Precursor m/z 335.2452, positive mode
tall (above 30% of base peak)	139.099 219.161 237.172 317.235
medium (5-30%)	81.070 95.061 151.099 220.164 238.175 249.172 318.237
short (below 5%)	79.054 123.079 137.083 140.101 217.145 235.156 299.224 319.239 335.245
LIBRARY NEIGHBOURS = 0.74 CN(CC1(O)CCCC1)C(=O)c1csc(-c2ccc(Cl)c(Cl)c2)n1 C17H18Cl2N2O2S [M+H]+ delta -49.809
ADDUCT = [M+H]+
CANDIDATE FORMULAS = C15H31FN4O3 (-0.3 ppm), C17H35ClN2O2 (-2.3 ppm), C18H30N4O2 (+3.1 ppm), C17H34O6 (+7.1 ppm), C13H28F2N8 (-7.7 ppm); 12 CHNOPSFCl formulas within 10 ppm
FORMULA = C18H30N4O2
FRAGMENTS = 317.235 C18H29N4O+; 237.172 C12H21N4O+; 219.161 C12H19N4+; 139.099 C6H11N4+; 81.070 C6H9+
SMILES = CN(CC1(O)CCCC1)c1cc(N(C)CC2(O)CCCC2)ncn1
NAME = 1-{[(6-{[(1-hydroxycyclopentyl)methyl](methyl)amino}pyrimidin-4-yl)(methyl)amino]methyl}cyclopentan-1-ol
INSTRUMENT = Bruker timsTOF Pro 2
COLLISION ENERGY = 40 eV
CCS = 186.6
